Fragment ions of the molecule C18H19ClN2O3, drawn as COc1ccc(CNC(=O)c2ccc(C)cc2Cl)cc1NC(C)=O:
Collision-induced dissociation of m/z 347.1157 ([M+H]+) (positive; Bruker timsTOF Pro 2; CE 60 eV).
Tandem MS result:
93.058, 156 C6H7N+; 94.042, 180
105.035, 129 C7H5O+; 121.053, 999
136.076, 368 C8H10NO+; 146.060, 410 C9H8NO+
147.068, 155; 153.012, 103 C8H6ClO+
CCS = 180.2
